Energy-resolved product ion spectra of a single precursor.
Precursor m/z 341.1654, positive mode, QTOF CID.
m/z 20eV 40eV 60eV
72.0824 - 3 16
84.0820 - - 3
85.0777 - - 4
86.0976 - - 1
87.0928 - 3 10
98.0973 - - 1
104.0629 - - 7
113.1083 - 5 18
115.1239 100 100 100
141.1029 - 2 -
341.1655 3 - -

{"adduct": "[M+H]+", "fragments": "115.1239 C6H15N2+, 113.1083 C6H13N2+, 87.0928 C4H11N2+, 72.0824 C4H10N+", "formula": "C15H24N4O3S", "smiles": "C1CN(C(=O)NCc2ccc(CS(N)(=O)=O)cc2)CCN1CC", "name": "4-ethyl-N-{[4-(sulfamoylmethyl)phenyl]methyl}piperazine-1-carboxamide"}
